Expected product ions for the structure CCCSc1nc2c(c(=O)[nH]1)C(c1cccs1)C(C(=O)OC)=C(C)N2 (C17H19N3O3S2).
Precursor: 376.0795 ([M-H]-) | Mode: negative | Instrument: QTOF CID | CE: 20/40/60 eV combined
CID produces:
82.996[17] C4H3S-
218.058[8] C10H8N3O3-
250.030[21] C10H8N3O3S-
292.078[25]
302.005[2] C13H8N3O2S2-
302.061[6] C14H12N3O3S-
334.035[15] C14H12N3O3S2-
376.080[100] C17H18N3O3S2-
CCS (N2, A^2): 191.4
